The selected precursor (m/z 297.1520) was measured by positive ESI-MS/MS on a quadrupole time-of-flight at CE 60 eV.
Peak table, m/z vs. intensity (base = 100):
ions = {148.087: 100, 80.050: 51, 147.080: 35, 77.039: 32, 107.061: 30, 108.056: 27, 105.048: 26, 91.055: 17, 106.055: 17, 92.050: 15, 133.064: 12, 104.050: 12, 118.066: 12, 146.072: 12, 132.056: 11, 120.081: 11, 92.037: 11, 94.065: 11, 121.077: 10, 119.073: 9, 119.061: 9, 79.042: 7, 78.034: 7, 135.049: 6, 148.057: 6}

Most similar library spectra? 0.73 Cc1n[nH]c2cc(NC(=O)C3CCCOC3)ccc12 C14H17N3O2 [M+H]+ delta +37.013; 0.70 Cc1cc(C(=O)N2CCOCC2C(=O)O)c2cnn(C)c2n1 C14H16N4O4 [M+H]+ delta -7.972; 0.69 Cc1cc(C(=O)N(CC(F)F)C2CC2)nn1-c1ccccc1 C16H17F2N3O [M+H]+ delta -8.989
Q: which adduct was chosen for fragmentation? [M+H]+
Formulas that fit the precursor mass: C16H24O3S (+0.4 ppm), C16H22ClFN2 (-2.8 ppm), C17H17FN4 (+3.4 ppm), C7H15F3N10 (+4.7 ppm), C13H26Cl2N2O (+8.5 ppm); 26 CHNOPSFCl formulas within 10 ppm
Best-fit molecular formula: C17H17FN4
Structure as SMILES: Cc1n[nH]c2ncc(CN3CCCc4ccc(F)cc43)cc12
